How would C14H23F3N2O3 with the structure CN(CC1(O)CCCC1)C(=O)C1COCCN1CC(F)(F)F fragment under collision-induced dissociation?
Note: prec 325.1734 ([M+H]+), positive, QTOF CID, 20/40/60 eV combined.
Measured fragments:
m/z (Th): 92.0309; 110.0220; 112.0376; 112.1128; 130.1234; 138.0534; 140.0690; 140.1077; 150.0531; 168.0639; 307.1631; 325.1746
Abund: 3; 3; 9; 4; 5; 6; 12; 5; 2; 100; 11; 5
